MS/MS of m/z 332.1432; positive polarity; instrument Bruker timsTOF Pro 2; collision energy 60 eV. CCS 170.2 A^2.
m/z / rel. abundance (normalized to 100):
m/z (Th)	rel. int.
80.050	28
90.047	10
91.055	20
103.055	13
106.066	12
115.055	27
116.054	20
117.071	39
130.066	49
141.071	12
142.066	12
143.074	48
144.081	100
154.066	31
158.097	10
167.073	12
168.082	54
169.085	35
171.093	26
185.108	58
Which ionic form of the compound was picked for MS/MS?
[M+H]+
Give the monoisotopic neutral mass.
331.1354
What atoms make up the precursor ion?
C17H22N3O2S+
Peak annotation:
185.108 C12H13N2+, 168.082 C12H10N+, 154.066 C11H8N+
What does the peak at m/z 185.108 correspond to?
C12H13N2+
Neutral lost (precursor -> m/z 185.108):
C5H9NO2S
Diagnostic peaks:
91.055 = benzyl/tropylium
What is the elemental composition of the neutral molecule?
C17H21N3O2S
Rings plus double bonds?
9
Groups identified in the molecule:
amide; benzene ring; pyrazole
Annotated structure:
Cc1cc(C)n(-c2ccc(CS(=O)CC(=O)NC3CC3)cc2)n1
Substance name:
N-cyclopropyl-2-{[4-(3,5-dimethyl-1H-pyrazol-1-yl)phenyl]methanesulfinyl}acetamide
